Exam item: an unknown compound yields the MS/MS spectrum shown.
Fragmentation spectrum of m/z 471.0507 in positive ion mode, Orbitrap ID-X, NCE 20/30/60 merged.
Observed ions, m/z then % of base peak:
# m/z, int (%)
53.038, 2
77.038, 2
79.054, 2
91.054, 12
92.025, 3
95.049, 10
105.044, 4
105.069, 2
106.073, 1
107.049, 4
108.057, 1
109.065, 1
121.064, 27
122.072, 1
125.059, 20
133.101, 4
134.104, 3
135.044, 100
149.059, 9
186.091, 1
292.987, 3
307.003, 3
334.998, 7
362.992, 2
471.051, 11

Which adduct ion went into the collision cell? [M+H]+. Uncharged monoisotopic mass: 470.0429. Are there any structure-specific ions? 135.044 = methylenedioxybenzyl or methoxybenzoyl, 77.038 = phenyl. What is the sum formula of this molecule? C22H18N2O4S3. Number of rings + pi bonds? 15. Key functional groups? ketone; methoxy; nitrile; thioether; benzene ring. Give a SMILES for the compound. COc1cccc(C(=O)CSc2nsc(SCC(=O)c3cccc(OC)c3)c2C#N)c1.
